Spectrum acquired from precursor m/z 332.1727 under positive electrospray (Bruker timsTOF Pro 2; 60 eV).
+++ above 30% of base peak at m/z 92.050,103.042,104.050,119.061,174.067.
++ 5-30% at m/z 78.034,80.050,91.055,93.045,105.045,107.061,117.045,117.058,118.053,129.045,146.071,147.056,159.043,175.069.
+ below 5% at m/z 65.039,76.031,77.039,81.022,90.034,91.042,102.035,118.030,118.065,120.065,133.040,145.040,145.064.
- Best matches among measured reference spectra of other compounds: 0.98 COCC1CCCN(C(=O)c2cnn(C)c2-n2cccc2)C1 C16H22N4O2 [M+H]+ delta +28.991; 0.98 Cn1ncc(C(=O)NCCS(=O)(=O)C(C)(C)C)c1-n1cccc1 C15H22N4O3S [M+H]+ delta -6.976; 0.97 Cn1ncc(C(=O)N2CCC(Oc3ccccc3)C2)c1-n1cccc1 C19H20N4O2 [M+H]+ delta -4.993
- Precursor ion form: [M+H]+
- Which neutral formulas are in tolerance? C13H22FN5O4 (-0.5 ppm), C16H21N5O3 (+3.0 ppm), C8H26ClN9OS (-4.6 ppm); 34 CHNOPSFCl formulas within 10 ppm
- Assigned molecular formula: C16H21N5O3
- Give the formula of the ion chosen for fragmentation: C16H22N5O3+
- Fragment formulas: 174.067 C9H8N3O+, 117.045 C7H5N2+, 93.045 C5H5N2+, 80.050 C5H6N+, 78.034 C5H4N+
- Putative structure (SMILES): n1cc(C(=O)N2CCC(OC(=O)N(C)C)C2)c(-n2cccc2)n1C
